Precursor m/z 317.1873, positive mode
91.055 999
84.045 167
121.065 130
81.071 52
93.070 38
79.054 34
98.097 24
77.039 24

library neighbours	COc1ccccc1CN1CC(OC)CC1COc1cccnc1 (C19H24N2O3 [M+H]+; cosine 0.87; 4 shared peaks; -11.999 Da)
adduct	[M+H]+
neutral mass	316.1787
formula	C18H24N2O3
diagnostic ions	77.039 = phenyl
smiles	COc1ccccc1C1(CNC(=O)C2CCC(=O)N2)CCCC1
instrument	Bruker timsTOF Pro 2
collision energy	60 eV
